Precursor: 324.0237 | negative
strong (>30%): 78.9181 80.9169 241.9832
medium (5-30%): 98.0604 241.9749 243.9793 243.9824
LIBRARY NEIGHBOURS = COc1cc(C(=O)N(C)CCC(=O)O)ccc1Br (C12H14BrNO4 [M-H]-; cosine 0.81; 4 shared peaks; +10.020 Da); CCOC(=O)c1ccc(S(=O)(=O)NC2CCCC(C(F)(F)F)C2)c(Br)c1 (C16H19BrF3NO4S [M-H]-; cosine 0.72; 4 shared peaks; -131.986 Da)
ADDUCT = [M-H]-
FORMULA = C14H16BrNO3
FRAGMENTS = 241.9832 C9H9BrNO2-; 98.0604 C5H8NO-; 78.9181 Br-
SMILES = C=CCCC(=O)NC(CC(=O)O)c1ccc(Br)cc1
INSTRUMENT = Bruker timsTOF Pro 2
COLLISION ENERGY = 40 eV
CCS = 172.2
